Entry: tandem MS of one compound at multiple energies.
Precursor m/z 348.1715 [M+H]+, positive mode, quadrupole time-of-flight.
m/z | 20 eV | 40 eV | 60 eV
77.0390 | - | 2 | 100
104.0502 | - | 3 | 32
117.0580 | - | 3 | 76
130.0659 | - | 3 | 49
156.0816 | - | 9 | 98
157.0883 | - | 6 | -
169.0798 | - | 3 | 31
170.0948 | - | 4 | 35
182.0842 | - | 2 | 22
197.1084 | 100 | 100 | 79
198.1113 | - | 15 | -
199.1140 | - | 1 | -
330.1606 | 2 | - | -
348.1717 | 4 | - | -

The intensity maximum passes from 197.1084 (C13H13N2+) at low energy to 77.0390 (C6H5+) at high energy.
Main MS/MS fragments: 197.1084 C13H13N2+; 182.0842 C12H10N2+; 117.0580 C8H7N+; 104.0502 C7H6N+; 77.0390 C6H5+. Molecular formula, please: C21H21N3O2. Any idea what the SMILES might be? CC(=O)Nc1ccccc1OCc1nn(-c2ccccc2)c2c1CCC2. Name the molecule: N-[2-({1-phenyl-1H,4H,5H,6H-cyclopenta[c]pyrazol-3-yl}methoxy)phenyl]acetamide.
